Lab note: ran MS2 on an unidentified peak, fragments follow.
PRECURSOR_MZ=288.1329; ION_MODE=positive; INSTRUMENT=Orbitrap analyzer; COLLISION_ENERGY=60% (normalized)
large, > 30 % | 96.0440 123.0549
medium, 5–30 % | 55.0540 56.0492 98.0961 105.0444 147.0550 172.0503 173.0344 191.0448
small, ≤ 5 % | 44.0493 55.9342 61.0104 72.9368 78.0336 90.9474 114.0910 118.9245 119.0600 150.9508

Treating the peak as [M+H]+ leaves a neutral of 288.1329 - 1.0073 = 287.1256 Da.
Even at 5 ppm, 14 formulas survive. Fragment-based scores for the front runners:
C9H18N7O2P -1.2 ppm, 91%
C10H18ClN7O -1.8 ppm, 89%
C11H13N9O +4.6 ppm, 91%
C15H17N3O3 -4.8 ppm, 96%
m/z 173.0344 fits C15H17N3O3 (as C9H5N2O2+) and rules out C11H13N9O.
Note: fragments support C15H17N3O3 best. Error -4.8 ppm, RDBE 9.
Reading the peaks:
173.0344 C9H5N2O2+, loss of C6H13NO
147.0550 C8H7N2O+, loss of C7H11NO2
98.0961 C6H12N+, loss of C9H6N2O3
96.0440 C5H6NO+, loss of C10H12N2O2
55.0540 C4H7+, loss of C11H11N3O3
Each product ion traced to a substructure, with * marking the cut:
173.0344 *C(=O)c1cnc2ccccn2c1=O
147.0550 *c1cnc2ccccn2c1=O
98.0961 *CCN(*)C1CCC1
96.0440 *C(=O)N(*)C1CCC1
Confirmed: c12ccccn1c(=O)c(C(=O)N(CCO)C1CCC1)cn2 (C15H17N3O3).
Remember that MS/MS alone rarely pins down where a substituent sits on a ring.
